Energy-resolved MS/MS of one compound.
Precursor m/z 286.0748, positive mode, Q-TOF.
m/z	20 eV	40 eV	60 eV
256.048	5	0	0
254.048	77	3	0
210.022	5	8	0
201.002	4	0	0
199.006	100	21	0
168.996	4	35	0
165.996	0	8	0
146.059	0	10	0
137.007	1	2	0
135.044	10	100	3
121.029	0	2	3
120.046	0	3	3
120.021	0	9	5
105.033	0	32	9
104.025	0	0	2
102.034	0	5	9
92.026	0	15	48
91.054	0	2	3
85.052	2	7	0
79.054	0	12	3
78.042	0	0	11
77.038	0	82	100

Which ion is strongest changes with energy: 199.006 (C8H7O4S+) at the low end, 77.038 (C6H5+) at the high end.
Which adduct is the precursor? [M+H]+
Fragment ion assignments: 254.048 C11H12NO4S+; 199.006 C8H7O4S+; 168.996 C7H5O3S+; 135.044 C8H7O2+; 105.033 C7H5O+; 92.026 C6H4O+; 79.054 C6H7+; 77.038 C6H5+
Which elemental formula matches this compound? C12H15NO5S
2D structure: COC(=O)c1ccccc1S(=O)(=O)N1CCOCC1
Putative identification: methyl 2-(morpholine-4-sulfonyl)benzoate
